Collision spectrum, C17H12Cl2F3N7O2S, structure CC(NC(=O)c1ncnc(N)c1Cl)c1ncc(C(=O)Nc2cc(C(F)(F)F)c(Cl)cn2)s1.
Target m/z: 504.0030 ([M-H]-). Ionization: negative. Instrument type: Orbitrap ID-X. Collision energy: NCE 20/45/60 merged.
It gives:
peak 56.980 7
peak 65.014 9
peak 83.991 6 "C3H2NS-"
peak 92.025 18 "C4H2N3-"
peak 128.002 100 "C4H3ClN3-"
peak 153.013 2 "C6H5N2OS-"
peak 184.996 4
peak 220.973 21
peak 282.021 11
peak 504.001 62 "C17H11Cl2F3N7O2S-"
